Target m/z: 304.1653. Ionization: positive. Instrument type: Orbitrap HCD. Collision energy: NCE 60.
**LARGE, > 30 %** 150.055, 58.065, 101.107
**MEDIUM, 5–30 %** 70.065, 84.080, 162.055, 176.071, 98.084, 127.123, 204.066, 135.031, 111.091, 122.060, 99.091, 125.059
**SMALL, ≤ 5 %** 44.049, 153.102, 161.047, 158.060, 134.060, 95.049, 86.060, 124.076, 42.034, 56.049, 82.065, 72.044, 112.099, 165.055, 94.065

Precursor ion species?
[M+H]+
Theoretical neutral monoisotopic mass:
303.1583
Formulas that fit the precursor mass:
C14H23F2N3S (-0.2 ppm), C16H21N3O3 (-0.9 ppm), C12H25F3NO2P (+1.7 ppm), C11H24F3N3OS (-3.9 ppm); 13 CHNOPSFCl formulas within 5 ppm
Elemental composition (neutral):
C16H21N3O3
Which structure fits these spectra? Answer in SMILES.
COc1cccc(N2C(=O)CC(N3CCN(C)CC3)C2=O)c1
